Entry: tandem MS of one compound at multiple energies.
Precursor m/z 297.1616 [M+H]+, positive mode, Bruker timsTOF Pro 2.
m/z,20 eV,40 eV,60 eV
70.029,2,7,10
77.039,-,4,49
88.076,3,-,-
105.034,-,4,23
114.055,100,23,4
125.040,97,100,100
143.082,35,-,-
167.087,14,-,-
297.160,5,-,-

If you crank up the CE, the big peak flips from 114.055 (C5H8NO2+) to 125.040 (C7H6FO+).
Assign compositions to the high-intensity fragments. 167.087 C10H12FO+, 143.082 C6H11N2O2+, 125.040 C7H6FO+, 114.055 C5H8NO2+, 105.034 C7H5O+, 77.039 C6H5+
Anyone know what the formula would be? C15H21FN2O3
Structure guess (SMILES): c1(OC(C)C)ccc(CNC(=O)N2CCOCC2)cc1F
Identify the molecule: N-{[3-fluoro-4-(propan-2-yloxy)phenyl]methyl}morpholine-4-carboxamide
